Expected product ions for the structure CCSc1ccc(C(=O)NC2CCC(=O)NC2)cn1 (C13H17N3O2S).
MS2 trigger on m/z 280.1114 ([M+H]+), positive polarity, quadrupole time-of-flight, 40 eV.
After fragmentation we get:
82.9959 7
104.0498 6
105.0580 9
110.0065 52
121.0397 2
133.0527 4
138.0014 99
138.0385 9
155.0279 10
166.0326 100
183.0595 2
Ion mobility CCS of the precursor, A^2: 170.3
